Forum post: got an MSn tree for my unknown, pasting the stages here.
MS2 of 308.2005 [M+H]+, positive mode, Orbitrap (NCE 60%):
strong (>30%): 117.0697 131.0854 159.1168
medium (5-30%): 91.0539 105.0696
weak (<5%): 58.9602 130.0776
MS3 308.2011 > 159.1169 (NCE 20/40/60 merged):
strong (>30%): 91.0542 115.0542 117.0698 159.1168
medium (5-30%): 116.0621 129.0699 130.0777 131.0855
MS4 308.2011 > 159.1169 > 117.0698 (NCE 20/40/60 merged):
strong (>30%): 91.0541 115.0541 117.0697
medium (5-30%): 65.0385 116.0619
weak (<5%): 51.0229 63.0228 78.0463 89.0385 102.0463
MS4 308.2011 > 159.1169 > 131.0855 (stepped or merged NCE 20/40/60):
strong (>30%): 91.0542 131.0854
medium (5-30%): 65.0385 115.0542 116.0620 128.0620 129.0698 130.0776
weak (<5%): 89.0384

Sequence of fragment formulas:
C21H26NO+ -(C9H11NO)-> C12H15+ -(C3H6)-> C9H9+
C21H26NO+ -(C9H11NO)-> C12H15+ -(C2H4)-> C10H11+
{"formula": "C21H25NO", "smiles": "CC(NC(=O)CCc1ccccc1)c1ccc2c(c1)CCCC2"}
